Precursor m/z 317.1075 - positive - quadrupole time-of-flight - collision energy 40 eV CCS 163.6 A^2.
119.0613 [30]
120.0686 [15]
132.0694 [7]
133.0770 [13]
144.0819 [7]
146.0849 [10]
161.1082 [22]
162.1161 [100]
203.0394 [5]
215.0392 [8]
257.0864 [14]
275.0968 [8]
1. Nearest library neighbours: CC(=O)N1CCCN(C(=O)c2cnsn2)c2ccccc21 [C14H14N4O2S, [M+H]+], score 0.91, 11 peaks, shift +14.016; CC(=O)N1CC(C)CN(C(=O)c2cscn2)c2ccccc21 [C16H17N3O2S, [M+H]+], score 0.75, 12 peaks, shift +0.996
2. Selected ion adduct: [M+H]+
3. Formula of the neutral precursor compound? C15H16N4O2S
4. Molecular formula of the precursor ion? C15H17N4O2S+
5. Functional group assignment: amide; benzene ring
6. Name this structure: 1-[3-methyl-5-(1,2,5-thiadiazole-3-carbonyl)-2,3,4,5-tetrahydro-1H-1,5-benzodiazepin-1-yl]ethan-1-one
7. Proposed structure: CC(=O)N1CC(C)CN(C(=O)c2cnsn2)c2ccccc21
